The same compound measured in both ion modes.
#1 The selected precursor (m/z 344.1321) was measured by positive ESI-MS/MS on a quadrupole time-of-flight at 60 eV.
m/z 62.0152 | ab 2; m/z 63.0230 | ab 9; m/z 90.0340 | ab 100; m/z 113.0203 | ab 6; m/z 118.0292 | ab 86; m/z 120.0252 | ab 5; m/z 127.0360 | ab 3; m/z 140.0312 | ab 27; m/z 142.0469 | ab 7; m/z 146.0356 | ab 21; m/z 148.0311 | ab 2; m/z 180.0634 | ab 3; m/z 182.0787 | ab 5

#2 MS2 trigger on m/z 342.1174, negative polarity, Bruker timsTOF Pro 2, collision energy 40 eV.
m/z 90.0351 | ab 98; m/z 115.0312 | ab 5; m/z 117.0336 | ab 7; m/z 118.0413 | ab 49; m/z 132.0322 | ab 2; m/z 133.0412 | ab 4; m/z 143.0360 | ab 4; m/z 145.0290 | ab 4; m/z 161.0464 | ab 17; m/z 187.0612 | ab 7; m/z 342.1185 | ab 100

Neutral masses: 343.1248 from 344.1321 as [M+H]+, 343.1247 from 342.1174 as [M-H]-.
Q: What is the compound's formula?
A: C17H15F2N5O
Q: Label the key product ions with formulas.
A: from the [M+H]+ precursor, 146.0356 C7H4N3O+; 142.0469 C7H6F2N+; 140.0312 C7H4F2N+; 113.0203 C6H3F2+; 90.0340 C6H4N+
Q: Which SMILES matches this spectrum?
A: O=C(NC1CCN(c2ccc(F)cc2F)C1)c1ccc2[nH]nnc2c1
